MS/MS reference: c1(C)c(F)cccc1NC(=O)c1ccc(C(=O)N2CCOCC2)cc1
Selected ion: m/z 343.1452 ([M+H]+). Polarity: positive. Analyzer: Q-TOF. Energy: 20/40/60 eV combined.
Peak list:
104.0259(0.44) "C7H4O+", 165.0695(0.07), 185.0642(0.10) "C12H8FN+", 210.0720(0.06) "C14H9FN+", 213.0591(0.13) "C13H8FNO+", 228.0816(0.07) "C14H11FNO+", 256.0776(1.00) "C15H11FNO2+", 343.1462(0.44) "C19H20FN2O3+"
